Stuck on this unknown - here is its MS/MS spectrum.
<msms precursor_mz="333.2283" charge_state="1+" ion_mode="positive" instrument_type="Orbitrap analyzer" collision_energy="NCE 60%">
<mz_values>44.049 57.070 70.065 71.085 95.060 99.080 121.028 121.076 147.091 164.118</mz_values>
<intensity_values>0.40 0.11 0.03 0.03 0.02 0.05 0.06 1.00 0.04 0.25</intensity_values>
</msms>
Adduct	[M+H]+
Neutral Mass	332.2212
Diagnostic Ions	57.070 = butyl cation
Formula	C18H28N4O2
Smiles	C1CN(c2ccccn2)CCN1C(=O)C(C)NC(=O)CC(C)(C)C
Name	3,3-DIMETHYL-N-{1-OXO-1-[4-(PYRIDIN-2-YL)PIPERAZIN-1-YL]PROPAN-2-YL}BUTANAMIDE
